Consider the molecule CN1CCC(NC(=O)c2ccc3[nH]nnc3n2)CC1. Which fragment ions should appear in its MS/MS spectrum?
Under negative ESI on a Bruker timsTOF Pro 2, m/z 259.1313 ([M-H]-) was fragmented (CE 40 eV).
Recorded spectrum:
- m 5-30%: 259.131
- s 30-100%: 91.029	119.036
